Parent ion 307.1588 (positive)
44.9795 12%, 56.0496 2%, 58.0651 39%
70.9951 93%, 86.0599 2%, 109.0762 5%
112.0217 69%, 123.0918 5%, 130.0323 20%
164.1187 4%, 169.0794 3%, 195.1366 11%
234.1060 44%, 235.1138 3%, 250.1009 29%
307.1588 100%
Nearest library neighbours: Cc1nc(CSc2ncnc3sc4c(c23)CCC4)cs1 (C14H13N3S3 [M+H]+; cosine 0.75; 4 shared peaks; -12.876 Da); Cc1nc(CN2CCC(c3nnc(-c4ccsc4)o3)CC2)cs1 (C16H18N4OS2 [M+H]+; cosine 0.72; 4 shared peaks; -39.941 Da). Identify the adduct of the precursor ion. [M+H]+. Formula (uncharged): C15H22N4OS. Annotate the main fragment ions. 250.1009 C12H16N3OS+, 234.1060 C12H16N3S+, 195.1366 C10H17N3O+, 112.0217 C5H6NS+, 58.0651 C3H8N+. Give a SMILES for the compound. Cc1nc(Cn2nc(C)c(C3COCCN3C)c2C)cs1. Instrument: Orbitrap ID-X. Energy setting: NCE 20/30/60 merged.
